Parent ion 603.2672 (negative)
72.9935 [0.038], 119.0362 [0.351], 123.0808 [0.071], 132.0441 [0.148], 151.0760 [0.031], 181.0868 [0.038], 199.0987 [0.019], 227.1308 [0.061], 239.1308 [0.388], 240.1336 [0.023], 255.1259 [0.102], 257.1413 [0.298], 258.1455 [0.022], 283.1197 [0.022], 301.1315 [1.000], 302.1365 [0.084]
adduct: [2M-H]-
formula: C15H18N4O3
fragments: 301.1315 C15H17N4O3-; 257.1413 C14H17N4O-; 255.1259 C14H15N4O-; 239.1308 C14H15N4-; 227.1308 C13H15N4-; 132.0441 C8H6NO-; 123.0808 C8H11O-; 119.0362 C5H3N4-
smiles: N#Cc1cncnc1N1CCC(C2CCC(C(=O)O)O2)CC1
instrument: Bruker timsTOF Pro 2
collision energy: 60 eV
ccs: 245.2
